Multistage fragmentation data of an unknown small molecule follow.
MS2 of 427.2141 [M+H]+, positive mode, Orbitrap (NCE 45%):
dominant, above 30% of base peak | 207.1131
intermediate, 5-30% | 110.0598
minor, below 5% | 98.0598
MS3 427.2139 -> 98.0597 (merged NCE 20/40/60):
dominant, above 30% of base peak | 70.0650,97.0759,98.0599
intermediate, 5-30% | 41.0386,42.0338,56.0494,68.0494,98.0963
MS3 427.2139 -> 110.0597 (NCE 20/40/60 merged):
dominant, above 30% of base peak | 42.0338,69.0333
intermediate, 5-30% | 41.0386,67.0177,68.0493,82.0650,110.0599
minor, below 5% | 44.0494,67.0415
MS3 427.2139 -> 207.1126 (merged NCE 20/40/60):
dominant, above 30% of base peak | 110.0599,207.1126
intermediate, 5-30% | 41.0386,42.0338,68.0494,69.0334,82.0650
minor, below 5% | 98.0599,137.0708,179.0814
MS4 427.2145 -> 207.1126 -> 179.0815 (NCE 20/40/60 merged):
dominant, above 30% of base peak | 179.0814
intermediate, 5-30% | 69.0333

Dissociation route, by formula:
C23H28FN4O3+ -(C12H13FN2O)-> C11H15N2O2+ -(C2H4)-> C9H11N2O2+
What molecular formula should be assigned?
C23H27FN4O3
Which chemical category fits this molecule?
Organoheterocyclic compounds / Pyridopyrimidines
Candidate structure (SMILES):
Fc1ccc2c(C3CCN(CCc4c(C)nc5n(c4=O)CCCC5O)CC3)noc2c1
What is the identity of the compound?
Paliperidone
